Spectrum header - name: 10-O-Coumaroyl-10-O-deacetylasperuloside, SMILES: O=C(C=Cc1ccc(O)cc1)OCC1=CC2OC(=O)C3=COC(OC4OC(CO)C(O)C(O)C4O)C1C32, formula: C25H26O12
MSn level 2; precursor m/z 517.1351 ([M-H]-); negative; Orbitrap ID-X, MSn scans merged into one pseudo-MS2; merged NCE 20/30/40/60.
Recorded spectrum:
41.0031 63 C2HO-
91.0553 142 C7H7-
93.0345 96 C6H5O-
101.0396 21 C8H5-
103.0553 23 C8H7-
117.0345 30 C8H5O-
119.0502 781 C8H7O-
147.0451 999 C9H7O2-
163.0400 208 C9H7O3-
191.0346 123 C10H7O4-
